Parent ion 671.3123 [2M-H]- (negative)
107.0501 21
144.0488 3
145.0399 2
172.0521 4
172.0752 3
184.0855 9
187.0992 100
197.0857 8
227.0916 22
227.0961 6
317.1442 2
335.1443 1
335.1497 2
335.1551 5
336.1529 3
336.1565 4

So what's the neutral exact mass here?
336.1586
Top-ranked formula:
C19H20N4O2
Write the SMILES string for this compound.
CCc1n[nH]c(-c2ccccc2NC(=O)COc2ccc(C)cc2)n1
MS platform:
Bruker timsTOF Pro 2
Which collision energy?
60 eV
CCS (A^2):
248.8
